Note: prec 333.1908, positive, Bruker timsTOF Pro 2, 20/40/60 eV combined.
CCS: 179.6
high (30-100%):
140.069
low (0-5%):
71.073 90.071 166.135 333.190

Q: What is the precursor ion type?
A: [M+H]+
Q: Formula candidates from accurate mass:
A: C12H25ClN8O (-1.4 ppm), C15H23F3N4O (+3.4 ppm), C9H25FN6O6 (+4.7 ppm), C15H29N2O4P (-8.9 ppm); 28 CHNOPSFCl formulas within 10 ppm
Q: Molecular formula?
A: C15H23F3N4O
Q: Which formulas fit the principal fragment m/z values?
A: 140.069 C5H9F3N+
Q: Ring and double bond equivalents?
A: 5
Q: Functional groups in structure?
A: amide; tertiary amine; piperidine; pyrazole; trifluoromethyl
Q: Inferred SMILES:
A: Cc1n[nH]cc1C1CCN(C(=O)C(C)N(C)CC(F)(F)F)CC1
